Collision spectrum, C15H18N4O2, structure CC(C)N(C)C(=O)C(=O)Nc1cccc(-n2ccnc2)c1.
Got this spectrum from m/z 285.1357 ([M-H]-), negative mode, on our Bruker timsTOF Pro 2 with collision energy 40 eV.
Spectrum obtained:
mz 184.0518 | y 100 | ion C10H6N3O-
mz 158.0722 | y 77 | ion C9H8N3-
mz 133.0403 | y 59
mz 157.0407 | y 27 | ion C9H5N2O-
mz 107.0609 | y 7 | ion C6H7N2-
mz 143.0256 | y 5
mz 183.0434 | y 4
CCS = 174.8
